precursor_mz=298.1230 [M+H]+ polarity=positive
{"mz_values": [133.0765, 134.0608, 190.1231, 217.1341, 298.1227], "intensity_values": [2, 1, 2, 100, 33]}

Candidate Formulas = C10H20FN3O4S (-0.4 ppm), C13H19N3O3S (+3.4 ppm), C9H19N3O8 (-5.0 ppm), C11H21FNO5P (+5.3 ppm), C14H12FN7 (+6.4 ppm); 31 CHNOPSFCl formulas within 10 ppm
Formula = C13H19N3O3S
Fragments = 217.1341 C13H17N2O+
Smiles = CC(C)(C)C(=O)Nc1ccc2c(c1)N(S(N)(=O)=O)CC2
Instrument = Bruker timsTOF Pro 2
Collision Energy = 20 eV
Ccs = 170.7
